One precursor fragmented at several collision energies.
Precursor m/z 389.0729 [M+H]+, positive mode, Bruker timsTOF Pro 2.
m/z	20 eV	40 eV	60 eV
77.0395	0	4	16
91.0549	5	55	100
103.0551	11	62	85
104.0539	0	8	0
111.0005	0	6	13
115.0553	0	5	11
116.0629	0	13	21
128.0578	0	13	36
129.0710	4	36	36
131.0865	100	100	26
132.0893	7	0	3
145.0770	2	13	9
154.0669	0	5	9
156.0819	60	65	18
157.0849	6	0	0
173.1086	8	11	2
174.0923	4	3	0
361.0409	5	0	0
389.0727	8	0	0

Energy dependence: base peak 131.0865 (C10H11+) at low CE -> 91.0549 (C7H7+) at high CE.
FRAGMENTS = 131.0865 C10H11+, 129.0710 C10H9+, 116.0629 C9H8+, 115.0553 C9H7+, 103.0551 C8H7+, 91.0549 C7H7+, 77.0395 C6H5+
FORMULA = C19H17ClN2O3S
SMILES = C1CCC1(c1ccccc1)c1noc(CS(=O)(=O)c2ccc(Cl)cc2)n1
NAME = 5-[(4-chlorobenzenesulfonyl)methyl]-3-(1-phenylcyclobutyl)-1,2,4-oxadiazole
